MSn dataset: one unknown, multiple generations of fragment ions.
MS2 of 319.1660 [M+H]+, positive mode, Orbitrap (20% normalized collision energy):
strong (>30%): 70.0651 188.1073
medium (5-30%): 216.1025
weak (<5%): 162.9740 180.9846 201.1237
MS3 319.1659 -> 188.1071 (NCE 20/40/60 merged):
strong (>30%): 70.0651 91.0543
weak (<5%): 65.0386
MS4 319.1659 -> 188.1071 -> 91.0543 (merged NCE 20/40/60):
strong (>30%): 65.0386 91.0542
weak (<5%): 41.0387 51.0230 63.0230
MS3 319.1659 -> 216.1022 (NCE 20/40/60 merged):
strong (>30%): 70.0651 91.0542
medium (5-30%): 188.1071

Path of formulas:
C17H23N2O4+ -(C5H9NO3)-> C12H14NO+ -(C5H7NO)-> C7H7+
C17H23N2O4+ -(C4H9NO2)-> C13H14NO2+
Q: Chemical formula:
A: C17H22N2O4
Q: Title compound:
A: Noopept
Q: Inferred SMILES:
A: CCOC(=O)CNC(=O)C1CCCN1C(=O)Cc1ccccc1
